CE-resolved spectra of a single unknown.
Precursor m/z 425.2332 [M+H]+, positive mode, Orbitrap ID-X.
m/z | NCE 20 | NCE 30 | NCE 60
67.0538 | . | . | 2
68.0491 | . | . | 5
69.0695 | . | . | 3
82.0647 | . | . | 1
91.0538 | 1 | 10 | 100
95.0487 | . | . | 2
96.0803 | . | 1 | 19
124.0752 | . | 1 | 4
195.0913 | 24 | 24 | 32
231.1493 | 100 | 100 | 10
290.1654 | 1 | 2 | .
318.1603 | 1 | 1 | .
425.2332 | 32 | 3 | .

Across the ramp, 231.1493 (C14H19N2O+) is the base peak at the low end and 91.0538 (C7H7+) at the high end.
Neutral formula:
C27H28N4O
Structural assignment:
c1ccccc1-c1nc2ccccc2n1C(C(=O)NCc1ccccc1)C1CCNCC1
